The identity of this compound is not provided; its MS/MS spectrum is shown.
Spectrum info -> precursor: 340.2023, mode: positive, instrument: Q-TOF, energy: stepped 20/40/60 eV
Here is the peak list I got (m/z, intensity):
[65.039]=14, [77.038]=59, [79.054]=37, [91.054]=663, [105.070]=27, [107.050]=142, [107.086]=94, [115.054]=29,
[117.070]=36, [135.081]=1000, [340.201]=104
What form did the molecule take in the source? [M+H]+
Give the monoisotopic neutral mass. 339.1947
Can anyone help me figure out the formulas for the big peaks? 135.081 C9H11O+; 107.086 C8H11+; 107.050 C7H7O+; 91.054 C7H7+; 77.038 C6H5+
Label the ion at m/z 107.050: C7H7O+
Which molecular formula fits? C20H25N3O2
Which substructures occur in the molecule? lactam, secondary amine, benzene ring, pyridine
Which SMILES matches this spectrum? CCOc1ccccc1CNCC1CC(=O)N(C)C1c1ccncc1
